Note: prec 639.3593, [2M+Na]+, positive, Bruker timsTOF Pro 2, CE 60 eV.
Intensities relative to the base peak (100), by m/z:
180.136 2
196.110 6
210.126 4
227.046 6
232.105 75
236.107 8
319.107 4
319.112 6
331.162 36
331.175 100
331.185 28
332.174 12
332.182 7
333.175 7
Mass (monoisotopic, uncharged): 308.1848. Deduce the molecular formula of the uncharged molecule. C15H24N4O3. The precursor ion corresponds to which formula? C30H48N8NaO6+. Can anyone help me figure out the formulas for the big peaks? 331.175 C15H24N4NaO3+, 232.105 C10H15N3NaO2+. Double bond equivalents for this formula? 6. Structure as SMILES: c1(C(=O)NC2CCN(C(=O)NC(C)(C)C)CC2)cc(C)no1.
